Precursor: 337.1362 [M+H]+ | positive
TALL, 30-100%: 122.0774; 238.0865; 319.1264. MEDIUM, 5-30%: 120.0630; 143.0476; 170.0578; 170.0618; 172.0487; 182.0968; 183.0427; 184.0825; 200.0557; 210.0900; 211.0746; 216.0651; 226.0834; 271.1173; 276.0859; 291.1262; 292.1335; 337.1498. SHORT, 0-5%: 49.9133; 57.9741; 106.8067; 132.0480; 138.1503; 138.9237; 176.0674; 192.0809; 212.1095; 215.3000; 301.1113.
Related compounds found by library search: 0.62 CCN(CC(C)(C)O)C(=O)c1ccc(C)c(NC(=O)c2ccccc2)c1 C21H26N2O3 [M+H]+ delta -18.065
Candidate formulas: C8H20F3N6O3P (+0.8 ppm), C17H18F2N2O3 (+1.1 ppm), C15H20N4O3S (+9.9 ppm); 64 CHNOPSFCl formulas within 10 ppm
Give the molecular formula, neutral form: C17H18F2N2O3
Proposed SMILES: CC(O)CN(CC(F)F)C(=O)c1noc2c1CCc1ccccc1-2
Instrument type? Bruker timsTOF Pro 2
Which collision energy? 20 eV
CCS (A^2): 177.7
